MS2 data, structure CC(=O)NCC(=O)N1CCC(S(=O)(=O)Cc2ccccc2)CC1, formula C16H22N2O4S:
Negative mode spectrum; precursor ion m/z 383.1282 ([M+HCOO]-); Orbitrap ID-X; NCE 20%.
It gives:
ms2 <- data.frame(mz = c(44.9977, 63.9619, 155.0164, 337.1218),
  intensity = c(1.00, 0.04, 0.34, 0.14))
